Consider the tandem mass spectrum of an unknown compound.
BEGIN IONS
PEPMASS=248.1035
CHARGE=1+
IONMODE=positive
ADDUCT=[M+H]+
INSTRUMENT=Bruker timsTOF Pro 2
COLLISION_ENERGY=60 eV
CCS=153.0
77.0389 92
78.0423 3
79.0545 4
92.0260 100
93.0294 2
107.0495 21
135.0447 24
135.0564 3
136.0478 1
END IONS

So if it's [M+H]+, the molecule itself is 248.1035 - 1.0073 = 247.0962 Da.
Candidates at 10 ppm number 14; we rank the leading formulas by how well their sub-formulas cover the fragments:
C9H14FN3O4 -2.5 ppm, 100%
C12H13N3O3 +2.2 ppm, 99%
C7H14ClN7O +5.6 ppm, 97%
Coverage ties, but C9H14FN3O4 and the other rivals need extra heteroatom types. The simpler C12H13N3O3 is right (+2.2 ppm; RDBE 8).
What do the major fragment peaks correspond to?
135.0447 C8H7O2+, loss of C4H7N3O; methylenedioxybenzyl or methoxybenzoyl
107.0495 C7H7O+, loss of C5H7N3O2
92.0260 C4H2N3+, loss of C8H12O3
79.0545 C6H7+, loss of C6H7N3O3
77.0389 C6H5+, loss of C6H9N3O3; phenyl
Annotated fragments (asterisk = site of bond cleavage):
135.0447 *C(=O)c1ccc(OC)cc1
107.0495 *c1ccc(OC)cc1
79.0545 *c1ccc(*)cc1
77.0389 *c1ccc(*)cc1
This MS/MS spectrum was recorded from CCc1nonc1NC(=O)c1ccc(OC)cc1, which has the formula C12H13N3O3.
